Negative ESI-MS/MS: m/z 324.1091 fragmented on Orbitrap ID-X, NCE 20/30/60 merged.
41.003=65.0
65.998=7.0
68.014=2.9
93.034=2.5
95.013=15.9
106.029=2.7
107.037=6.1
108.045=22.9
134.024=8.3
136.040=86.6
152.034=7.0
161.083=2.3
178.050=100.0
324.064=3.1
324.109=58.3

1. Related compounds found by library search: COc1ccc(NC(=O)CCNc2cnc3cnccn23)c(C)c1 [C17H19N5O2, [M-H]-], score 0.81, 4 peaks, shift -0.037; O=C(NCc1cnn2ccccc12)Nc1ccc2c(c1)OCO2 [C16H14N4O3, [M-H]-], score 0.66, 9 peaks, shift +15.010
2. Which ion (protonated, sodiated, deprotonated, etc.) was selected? [M-H]-
3. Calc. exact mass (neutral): 325.1175
4. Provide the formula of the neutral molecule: C16H15N5O3
5. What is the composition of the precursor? C16H14N5O3-
6. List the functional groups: amide, benzene ring, imidazole
7. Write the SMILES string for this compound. O=C(CCNc1cnc2cnccn12)Nc1ccc2c(c1)OCO2
8. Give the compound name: N-(2H-1,3-BENZODIOXOL-5-YL)-3-({IMIDAZO[1,2-A]PYRAZIN-3-YL}AMINO)PROPANAMIDE
